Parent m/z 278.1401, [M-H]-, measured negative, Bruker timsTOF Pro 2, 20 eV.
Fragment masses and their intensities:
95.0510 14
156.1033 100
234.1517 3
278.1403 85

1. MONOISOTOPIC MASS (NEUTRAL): 279.1471
2. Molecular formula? C15H21NO4
3. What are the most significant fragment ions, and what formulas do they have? 156.1033 C8H14NO2-; 95.0510 C6H7O-
4. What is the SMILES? O=C(CCc1ccco1)NC1(C(=O)O)CCCCCC1
